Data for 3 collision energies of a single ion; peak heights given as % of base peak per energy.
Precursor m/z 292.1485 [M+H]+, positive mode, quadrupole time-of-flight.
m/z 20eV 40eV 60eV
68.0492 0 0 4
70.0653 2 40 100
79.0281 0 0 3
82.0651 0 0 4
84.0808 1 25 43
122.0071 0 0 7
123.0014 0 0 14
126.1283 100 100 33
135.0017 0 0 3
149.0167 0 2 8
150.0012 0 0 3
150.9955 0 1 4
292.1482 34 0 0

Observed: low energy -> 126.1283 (C8H16N+) base peak; high energy -> 70.0653 (C4H8N+) base peak.
fragments	126.1283 C8H16N+; 123.0014 C5H3N2S+; 84.0808 C5H10N+; 70.0653 C4H8N+
formula	C15H21N3OS
smiles	c1cc(C#N)c(NC(=O)CCN(CC(C)C)C2CC2)s1
name	N-(3-cyanothiophen-2-yl)-3-[cyclopropyl(2-methylpropyl)amino]propanamide
